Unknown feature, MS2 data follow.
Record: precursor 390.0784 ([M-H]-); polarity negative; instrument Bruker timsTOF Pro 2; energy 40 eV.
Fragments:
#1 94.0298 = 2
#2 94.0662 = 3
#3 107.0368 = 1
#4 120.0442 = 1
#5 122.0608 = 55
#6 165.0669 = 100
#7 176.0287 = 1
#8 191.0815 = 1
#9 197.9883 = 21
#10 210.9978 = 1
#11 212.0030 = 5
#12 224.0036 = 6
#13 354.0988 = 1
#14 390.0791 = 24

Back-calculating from [M-H]-, 390.0784 + 1.0073 yields a neutral mass of 391.0857 Da.
formula_candidates=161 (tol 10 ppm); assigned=C19H19Cl2N3O2; error=+0.6 ppm; rdbe=11
Fragment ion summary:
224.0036 C11H8Cl2N-, loss of C8H10N2O2
212.0030 C10H8Cl2N-, loss of C9H10N2O2
197.9883 C9H6Cl2N-, loss of C10H12N2O2
165.0669 C8H9N2O2-, loss of C11H9Cl2N
122.0608 C7H8NO-, loss of C12H10Cl2N2O
Cleavage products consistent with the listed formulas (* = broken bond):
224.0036 *CCc1c(C)[nH]c2c(Cl)ccc(Cl)c12
212.0030 *Cc1c(C)[nH]c2c(Cl)ccc(Cl)c12
197.9883 *c1c(C)[nH]c2c(Cl)ccc(Cl)c12
165.0669 *NC(=O)c1cc(CC)[nH]c(=O)c1
The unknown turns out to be N-[2-(4,7-dichloro-2-methyl-1H-indol-3-yl)ethyl]-6-ethyl-2-oxo-1,2-dihydropyridine-4-carboxamide; its formula is C19H19Cl2N3O2 and its SMILES is CCc1cc(C(=O)NCCc2c(C)[nH]c3c(Cl)ccc(Cl)c23)cc(=O)[nH]1.
Be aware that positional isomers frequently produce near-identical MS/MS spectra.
